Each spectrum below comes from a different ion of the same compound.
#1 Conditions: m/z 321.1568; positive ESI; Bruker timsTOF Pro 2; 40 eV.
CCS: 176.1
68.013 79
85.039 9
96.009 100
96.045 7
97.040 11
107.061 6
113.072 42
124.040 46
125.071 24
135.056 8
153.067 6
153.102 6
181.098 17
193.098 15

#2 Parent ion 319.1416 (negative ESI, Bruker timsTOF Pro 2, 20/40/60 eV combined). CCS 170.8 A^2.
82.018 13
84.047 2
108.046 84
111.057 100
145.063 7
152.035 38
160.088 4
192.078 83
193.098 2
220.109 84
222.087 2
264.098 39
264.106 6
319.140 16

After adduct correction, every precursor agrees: 320.1495 from 321.1568 as [M+H]+; 320.1489 from 319.1416 as [M-H]-.
1. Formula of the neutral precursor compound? C15H20N4O4
2. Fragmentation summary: from the [M-H]- precursor, 192.078 C9H10N3O2-, 152.035 C7H6NO3-, 111.057 C5H7N2O-, 108.046 C6H6NO-, 82.018 C3H2N2O-
3. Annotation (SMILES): CCc1nocc1C(=O)NC1COCC1Oc1cnn(CC)c1
